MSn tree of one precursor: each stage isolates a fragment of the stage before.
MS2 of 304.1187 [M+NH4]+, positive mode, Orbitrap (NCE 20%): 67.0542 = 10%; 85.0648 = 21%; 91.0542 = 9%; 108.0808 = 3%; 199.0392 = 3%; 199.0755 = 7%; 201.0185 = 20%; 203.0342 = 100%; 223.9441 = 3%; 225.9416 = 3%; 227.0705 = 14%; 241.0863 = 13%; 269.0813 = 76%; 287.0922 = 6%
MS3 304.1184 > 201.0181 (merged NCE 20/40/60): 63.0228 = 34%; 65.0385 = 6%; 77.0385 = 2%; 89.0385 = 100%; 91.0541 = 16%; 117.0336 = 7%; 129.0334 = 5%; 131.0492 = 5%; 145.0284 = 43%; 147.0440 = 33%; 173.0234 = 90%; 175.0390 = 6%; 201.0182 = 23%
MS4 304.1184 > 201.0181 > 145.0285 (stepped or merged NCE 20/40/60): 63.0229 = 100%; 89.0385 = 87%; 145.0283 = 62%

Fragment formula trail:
C16H18NO5+ -(C5H13NO)-> C11H5O4+ -(C2O2)-> C9H5O2+
1. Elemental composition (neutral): C16H14O5
2. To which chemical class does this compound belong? Coumarins and derivatives / Furanocoumarins
3. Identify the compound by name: Heraclenin
4. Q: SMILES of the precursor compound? CC1(C)OC1COc1c2occc2cc2ccc(=O)oc12
